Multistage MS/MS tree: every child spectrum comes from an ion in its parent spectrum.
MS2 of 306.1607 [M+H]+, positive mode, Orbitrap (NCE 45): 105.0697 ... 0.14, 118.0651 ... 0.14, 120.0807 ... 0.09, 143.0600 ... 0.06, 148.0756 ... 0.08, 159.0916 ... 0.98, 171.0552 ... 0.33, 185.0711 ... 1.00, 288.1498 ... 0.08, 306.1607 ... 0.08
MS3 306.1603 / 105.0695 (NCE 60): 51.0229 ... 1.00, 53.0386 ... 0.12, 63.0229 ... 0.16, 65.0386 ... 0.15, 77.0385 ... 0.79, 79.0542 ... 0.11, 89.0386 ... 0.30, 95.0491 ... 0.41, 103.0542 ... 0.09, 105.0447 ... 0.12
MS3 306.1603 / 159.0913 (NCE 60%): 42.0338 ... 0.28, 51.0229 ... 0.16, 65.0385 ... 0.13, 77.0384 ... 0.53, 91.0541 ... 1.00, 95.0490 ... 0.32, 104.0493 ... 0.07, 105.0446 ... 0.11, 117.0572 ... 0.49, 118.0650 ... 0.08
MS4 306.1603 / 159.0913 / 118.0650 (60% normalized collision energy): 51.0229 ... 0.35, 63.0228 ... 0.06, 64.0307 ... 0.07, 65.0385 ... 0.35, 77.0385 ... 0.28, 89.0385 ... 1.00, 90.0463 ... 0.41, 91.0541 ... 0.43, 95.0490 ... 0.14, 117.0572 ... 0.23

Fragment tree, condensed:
C19H20N3O+, minus C11H11N3O gives C8H9+
C19H20N3O+, minus C9H9NO gives C10H11N2+, minus C2H3N gives C8H8N+
formula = C19H19N3O
smiles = c1ccccc1-n1nc(C)cc1C(=O)Nc1cc(C)ccc1C
